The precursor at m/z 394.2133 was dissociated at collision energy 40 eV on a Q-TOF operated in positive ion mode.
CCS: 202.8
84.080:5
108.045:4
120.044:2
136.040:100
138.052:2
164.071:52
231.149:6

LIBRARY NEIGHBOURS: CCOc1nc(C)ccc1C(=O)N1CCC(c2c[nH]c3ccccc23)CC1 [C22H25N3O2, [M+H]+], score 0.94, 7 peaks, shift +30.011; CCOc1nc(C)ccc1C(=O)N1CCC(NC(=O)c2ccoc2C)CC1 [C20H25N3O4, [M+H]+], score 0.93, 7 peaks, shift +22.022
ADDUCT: [M+H]+
FORMULA: C23H27N3O3
FRAGMENTS: 231.149 C14H19N2O+, 164.071 C9H10NO2+, 136.040 C7H6NO2+, 108.045 C6H6NO+, 84.080 C5H10N+
DIAGNOSTIC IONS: 84.080 = tetrahydropyridinium (piperidine type)
SMILES: c1cc(OC)cc2c(C3CCN(C(=O)c4ccc(C)nc4OCC)CC3)c[nH]c12
